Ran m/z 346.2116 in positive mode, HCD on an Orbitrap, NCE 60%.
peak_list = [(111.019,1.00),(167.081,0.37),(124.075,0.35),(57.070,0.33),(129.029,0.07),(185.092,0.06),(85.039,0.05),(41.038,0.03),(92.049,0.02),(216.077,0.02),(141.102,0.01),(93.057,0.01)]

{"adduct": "[M+H]+", "precursor_ion": "C19H28N3O3+", "diagnostic_ions": "57.070 = butyl cation", "formula": "C19H27N3O3", "groups": "amide, methoxy, benzene ring, pyrazole", "smiles": "COc1cccc(NC(=O)c2cn(CC(C)C)nc2OCC(C)C)c1"}
